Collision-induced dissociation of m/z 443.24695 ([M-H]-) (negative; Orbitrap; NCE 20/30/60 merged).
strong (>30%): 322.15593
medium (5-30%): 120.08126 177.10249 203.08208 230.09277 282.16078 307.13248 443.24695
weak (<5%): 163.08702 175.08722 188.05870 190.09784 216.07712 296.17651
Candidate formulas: C25H37N2O3P (+0.1 ppm), C20H41FO7S (-3.3 ppm), C16H32N10O5 (-3.3 ppm), C27H32N4O2 (+3.8 ppm), C19H42ClFN4S2 (+4.2 ppm); 51 CHNOPSFCl formulas within 5 ppm
Provide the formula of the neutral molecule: C27H32N4O2
Fragment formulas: 322.15593 C19H20N3O2-, 203.08208 C11H11N2O2-, 120.08126 C8H10N-
Anyone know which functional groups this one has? amide, tertiary amine, benzene ring, pyrimidine
Write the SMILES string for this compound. Cc1ccc(NC(=O)Cn2c(C(C)C)nc3c(c2=O)CN(Cc2ccccc2)CC3)cc1C
